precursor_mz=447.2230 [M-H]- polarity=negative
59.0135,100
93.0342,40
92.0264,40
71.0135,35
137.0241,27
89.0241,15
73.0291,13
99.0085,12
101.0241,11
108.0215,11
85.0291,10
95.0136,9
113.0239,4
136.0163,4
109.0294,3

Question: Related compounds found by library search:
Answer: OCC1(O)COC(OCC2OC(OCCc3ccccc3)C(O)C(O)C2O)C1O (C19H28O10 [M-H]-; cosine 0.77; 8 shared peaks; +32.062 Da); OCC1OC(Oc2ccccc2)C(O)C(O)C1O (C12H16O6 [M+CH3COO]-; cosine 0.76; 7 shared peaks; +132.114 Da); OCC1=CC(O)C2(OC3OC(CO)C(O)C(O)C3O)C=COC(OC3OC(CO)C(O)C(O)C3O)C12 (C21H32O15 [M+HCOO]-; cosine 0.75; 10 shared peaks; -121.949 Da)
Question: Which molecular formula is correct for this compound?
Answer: C21H36O10
Question: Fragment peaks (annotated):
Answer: 93.0342 C6H5O-, 92.0264 C6H4O-, 59.0135 C2H3O2-
Question: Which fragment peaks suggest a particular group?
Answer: 59.0135 = acetate or sugar cross-ring ion
Question: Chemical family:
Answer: Terpene glycosides
Question: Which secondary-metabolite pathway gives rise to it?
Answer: Terpenoids / Monoterpenoids / Acyclic monoterpenoids
Question: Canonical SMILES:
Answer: CC(C)=CCCC(C)=CCOC1OC(COC2OCC(O)(CO)C2O)C(O)C(O)C1O
Question: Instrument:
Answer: Orbitrap ID-X
Question: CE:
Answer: NCE 60%
